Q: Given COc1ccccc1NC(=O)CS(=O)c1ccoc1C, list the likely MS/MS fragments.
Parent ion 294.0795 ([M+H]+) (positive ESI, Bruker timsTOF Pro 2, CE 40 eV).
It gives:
pk 80.0502 261
pk 94.0659 222
pk 108.0449 999
pk 121.0527 147
pk 122.0604 292
pk 123.0681 397
pk 134.0603 251
pk 135.0322 151
